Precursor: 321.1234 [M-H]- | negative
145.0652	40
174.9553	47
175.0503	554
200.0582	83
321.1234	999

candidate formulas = C14H27ClN2S2 (+0.8 ppm), C7H18F4N8S (-1.4 ppm), C9H16F2N8O3 (-2.1 ppm), C19H18N2O3 (-3.3 ppm); 24 CHNOPSFCl formulas within 5 ppm
formula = C19H18N2O3
fragments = 175.0503 C9H7N2O2-; 145.0652 C10H9O-
smiles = CC(=O)Nc1ccc(NC(=O)c2oc3ccc(C)cc3c2C)cc1
instrument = Orbitrap ID-X
collision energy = NCE 20%
